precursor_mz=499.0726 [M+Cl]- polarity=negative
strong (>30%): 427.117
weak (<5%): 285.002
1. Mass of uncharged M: 464.1031
2. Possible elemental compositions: C22H18Cl2N8 (+0.1 ppm), C15H23ClF6O7 (-1.0 ppm), C11H24F4N4O7S2 (+2.0 ppm), C15H19F2N6O7P (+2.4 ppm), C11H20Cl2F2N10O4 (+3.9 ppm); 201 CHNOPSFCl formulas within 5 ppm
3. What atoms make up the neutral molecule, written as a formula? C22H18Cl2N8
4. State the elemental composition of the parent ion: C22H18Cl3N8-
5. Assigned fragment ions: 427.117 C22H16ClN8-
6. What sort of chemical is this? Pyrimidines and pyrimidine derivatives
7. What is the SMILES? Cc1cnc(-c2cnc(NCCNc3ccc(C#N)cn3)nc2-c2ccc(Cl)cc2Cl)[nH]1
8. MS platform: Orbitrap ID-X
9. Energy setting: NCE 20
